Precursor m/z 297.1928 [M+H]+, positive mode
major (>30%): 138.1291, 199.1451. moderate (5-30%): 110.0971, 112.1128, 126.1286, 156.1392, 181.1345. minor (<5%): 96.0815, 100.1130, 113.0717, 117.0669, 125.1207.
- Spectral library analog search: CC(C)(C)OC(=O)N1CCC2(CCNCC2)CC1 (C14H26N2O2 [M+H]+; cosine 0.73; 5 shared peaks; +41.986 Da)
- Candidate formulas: C14H24N4O3 (+2.3 ppm), C12H26F2N4S (+3.0 ppm), C13H29ClN2O3 (-3.9 ppm), C14H24F4N2 (-6.9 ppm), C11H28N4O3S (-9.1 ppm); 13 CHNOPSFCl formulas within 10 ppm
- Predicted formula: C14H24N4O3
- Identify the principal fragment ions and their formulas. 199.1451 C10H19N2O2+; 181.1345 C10H17N2O+; 156.1392 C9H18NO+; 138.1291 C9H16N+; 126.1286 C8H16N+; 112.1128 C7H14N+; 110.0971 C7H12N+; 100.1130 C6H14N+
- Write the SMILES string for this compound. Cc1cc(NC(=O)NCC(O)CN2CCC(C)CC2)on1
- Instrument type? Bruker timsTOF Pro 2
- Energy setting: 40 eV
- CCS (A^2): 174.4
